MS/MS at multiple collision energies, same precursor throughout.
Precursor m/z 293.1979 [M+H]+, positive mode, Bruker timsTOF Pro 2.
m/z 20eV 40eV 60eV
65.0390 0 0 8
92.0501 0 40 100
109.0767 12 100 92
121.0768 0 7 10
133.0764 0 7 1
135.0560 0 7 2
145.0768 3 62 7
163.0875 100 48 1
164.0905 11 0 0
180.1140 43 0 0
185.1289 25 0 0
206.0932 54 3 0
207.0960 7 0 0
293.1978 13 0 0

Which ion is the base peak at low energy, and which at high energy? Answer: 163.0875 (C9H11N2O+) and 92.0501 (C6H6N+), respectively.
1. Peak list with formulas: 206.0932 C10H12N3O2+, 185.1289 C9H17N2O2+, 180.1140 C9H14N3O+, 163.0875 C9H11N2O+, 145.0768 C9H9N2+, 121.0768 C7H9N2+, 109.0767 C6H9N2+, 92.0501 C6H6N+
2. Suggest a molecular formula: C15H24N4O2
3. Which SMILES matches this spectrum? Cc1ccc(NC(=O)CCNC(=O)NC(C)C(C)C)nc1
